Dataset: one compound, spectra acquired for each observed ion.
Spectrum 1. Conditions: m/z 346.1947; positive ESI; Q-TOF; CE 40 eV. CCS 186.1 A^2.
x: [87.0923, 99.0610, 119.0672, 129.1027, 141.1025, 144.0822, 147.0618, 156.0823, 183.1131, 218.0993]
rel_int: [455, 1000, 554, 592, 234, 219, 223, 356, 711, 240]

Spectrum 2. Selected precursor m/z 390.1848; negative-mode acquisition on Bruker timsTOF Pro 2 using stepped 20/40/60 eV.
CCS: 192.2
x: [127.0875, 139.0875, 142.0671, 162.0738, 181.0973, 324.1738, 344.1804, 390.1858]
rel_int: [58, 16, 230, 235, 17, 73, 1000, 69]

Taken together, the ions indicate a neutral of 345.1874 from 346.1947 as [M+H]+; 345.1866 from 390.1848 as [M+HCOO]-.
formula	C16H25F2N3O3
fragments	from the [M+H]+ precursor, 183.1131 C9H15N2O2+, 129.1027 C6H13N2O+, 119.0672 C6H9F2+, 99.0610 C6H8F+, 87.0923 C4H11N2+
smiles	CC(=O)N1CCN(C(=O)CCNC(=O)C2CCC(F)(F)CC2)CC1
